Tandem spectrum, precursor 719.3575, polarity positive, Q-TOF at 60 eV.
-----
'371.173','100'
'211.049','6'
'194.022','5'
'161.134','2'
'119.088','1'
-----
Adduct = [2M+Na]+
Formula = C22H24N2O2
Name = N-[1-(4-ethylphenyl)-2-methylpropyl]-2-oxo-1,2-dihydroquinoline-3-carboxamide
Smiles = CCc1ccc(C(NC(=O)c2cc3ccccc3[nH]c2=O)C(C)C)cc1
